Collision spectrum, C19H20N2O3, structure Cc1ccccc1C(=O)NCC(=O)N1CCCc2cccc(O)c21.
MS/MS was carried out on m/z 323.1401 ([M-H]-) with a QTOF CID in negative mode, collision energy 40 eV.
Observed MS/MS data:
(174.0556, 26.6) = C10H8NO2- | (148.0766, 100.0) = C9H10NO- | (146.0609, 5.5) = C9H8NO- | (130.0664, 8.4) = C9H8N- | (128.0504, 4.9) = C9H6N- | (120.0457, 23.7) = C7H6NO-
